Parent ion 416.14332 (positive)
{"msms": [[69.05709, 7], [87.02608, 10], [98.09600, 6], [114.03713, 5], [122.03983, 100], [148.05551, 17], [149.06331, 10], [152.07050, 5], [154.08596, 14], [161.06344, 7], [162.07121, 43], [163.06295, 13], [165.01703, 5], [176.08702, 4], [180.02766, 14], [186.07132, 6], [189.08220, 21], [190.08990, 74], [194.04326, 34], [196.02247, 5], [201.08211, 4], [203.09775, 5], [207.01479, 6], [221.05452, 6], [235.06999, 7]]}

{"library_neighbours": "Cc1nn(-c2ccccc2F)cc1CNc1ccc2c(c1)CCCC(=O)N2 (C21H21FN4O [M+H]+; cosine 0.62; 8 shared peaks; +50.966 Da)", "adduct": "[M+H]+", "formula": "C21H22FN3O3S", "precursor_ion": "C21H23FN3O3S+", "fragments": "189.08220 C11H10FN2+; 162.07121 C10H9FN+; 154.08596 C8H12NO2+; 148.05551 C9H7FN+; 122.03983 C7H5FN+", "smiles": "COc1ccc(NC(=O)CSC2=NC(C)(C)N=C2c2cccc(F)c2)cc1OC", "instrument": "Orbitrap ID-X", "collision_energy": "60% (normalized)"}
